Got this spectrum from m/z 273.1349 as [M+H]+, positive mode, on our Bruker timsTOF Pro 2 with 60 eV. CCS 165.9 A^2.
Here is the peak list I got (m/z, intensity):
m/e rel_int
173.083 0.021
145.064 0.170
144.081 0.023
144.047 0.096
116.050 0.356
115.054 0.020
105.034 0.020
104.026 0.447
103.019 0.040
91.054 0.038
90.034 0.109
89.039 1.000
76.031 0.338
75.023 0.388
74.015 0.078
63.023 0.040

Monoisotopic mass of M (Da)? 272.1273
Parent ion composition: C14H17N4O2+
Give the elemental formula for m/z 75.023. C6H3+
Interpret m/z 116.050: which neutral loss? C6H11N3O2
Notable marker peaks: 105.034 = benzoyl
What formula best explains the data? C14H16N4O2
Total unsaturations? 9
Compound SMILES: COC1CCN(C(=O)c2ccc(-n3ccnn3)cc2)C1
